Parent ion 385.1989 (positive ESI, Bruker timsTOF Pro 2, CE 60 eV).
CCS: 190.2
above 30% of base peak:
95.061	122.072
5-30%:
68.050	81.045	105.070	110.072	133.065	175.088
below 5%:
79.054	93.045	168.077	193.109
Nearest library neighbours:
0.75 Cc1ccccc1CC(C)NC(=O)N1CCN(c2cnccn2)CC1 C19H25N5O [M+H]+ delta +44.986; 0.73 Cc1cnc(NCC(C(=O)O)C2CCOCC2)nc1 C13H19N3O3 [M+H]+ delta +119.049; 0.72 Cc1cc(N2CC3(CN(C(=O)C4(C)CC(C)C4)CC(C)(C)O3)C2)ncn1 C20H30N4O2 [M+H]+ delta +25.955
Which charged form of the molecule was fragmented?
[M+H]+
Formula:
C19H24N6O3
Q: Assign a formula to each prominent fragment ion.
175.088 C10H11N2O+; 168.077 C7H10N3O2+; 122.072 C6H8N3+; 110.072 C5H8N3+; 105.070 C8H9+; 95.061 C5H7N2+; 81.045 C4H5N2+; 68.050 C4H6N+
Please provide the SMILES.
c1(C)cc(-c2nnc(C(C)Nc3cnn(CC(=O)NCCO)c3)o2)ccc1C
